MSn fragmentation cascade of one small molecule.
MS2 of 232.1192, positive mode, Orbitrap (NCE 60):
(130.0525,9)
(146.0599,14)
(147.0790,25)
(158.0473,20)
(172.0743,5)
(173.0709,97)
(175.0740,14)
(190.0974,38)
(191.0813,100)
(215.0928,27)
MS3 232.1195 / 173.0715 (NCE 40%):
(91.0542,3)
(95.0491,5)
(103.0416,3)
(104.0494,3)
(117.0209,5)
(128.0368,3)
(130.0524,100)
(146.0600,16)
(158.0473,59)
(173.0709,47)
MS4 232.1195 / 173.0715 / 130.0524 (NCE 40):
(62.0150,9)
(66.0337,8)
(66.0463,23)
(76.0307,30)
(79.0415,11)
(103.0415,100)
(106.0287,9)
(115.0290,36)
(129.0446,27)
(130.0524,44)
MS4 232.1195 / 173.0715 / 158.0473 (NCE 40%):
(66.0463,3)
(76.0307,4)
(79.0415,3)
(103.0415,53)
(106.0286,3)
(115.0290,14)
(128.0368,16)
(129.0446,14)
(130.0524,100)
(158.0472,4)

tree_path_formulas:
C11H14N5O+, minus CH5N3 gives C10H9N2O+, minus C2H3O gives C8H6N2+
C11H14N5O+, minus CH5N3 gives C10H9N2O+, minus CH3 gives C9H6N2O+
Adduct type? [M+H]+
Suggest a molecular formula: C11H13N5O
Based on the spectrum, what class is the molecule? Organoheterocyclic compounds > Diazanaphthalenes > Benzodiazines
Name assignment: MPO-IN-28
Elucidated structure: COc1ccc2c(C)nc(N=C(N)N)nc2c1
